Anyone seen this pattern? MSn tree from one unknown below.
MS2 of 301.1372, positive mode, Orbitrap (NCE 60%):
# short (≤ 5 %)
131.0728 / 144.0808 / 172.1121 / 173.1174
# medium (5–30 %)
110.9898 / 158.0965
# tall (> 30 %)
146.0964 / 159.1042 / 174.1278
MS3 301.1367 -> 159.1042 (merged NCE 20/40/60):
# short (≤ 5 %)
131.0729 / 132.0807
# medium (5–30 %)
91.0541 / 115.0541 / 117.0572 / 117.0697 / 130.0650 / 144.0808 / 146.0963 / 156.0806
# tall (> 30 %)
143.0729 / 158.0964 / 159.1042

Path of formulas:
C17H21N2OS+ -(C6H8NOS)-> C11H13N+
Q: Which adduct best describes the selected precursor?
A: [M+H]+
Q: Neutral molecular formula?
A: C17H20N2OS
Q: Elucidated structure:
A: CN1CCCc2cc(CCNC(=O)c3cccs3)ccc21
